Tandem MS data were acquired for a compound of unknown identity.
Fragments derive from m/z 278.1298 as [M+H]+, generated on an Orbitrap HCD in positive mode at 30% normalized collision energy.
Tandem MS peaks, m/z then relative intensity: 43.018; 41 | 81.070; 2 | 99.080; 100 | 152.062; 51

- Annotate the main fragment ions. 152.062 C7H7FN3+; 99.080 C6H11O+; 43.018 C2H3O+
- How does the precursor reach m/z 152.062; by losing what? C7H10O2
- Best-fit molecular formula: C14H16FN3O2
- how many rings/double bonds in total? 8
- Structural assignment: CC1CC(C)C(C(=O)Nc2n[nH]c3cc(F)ccc23)O1
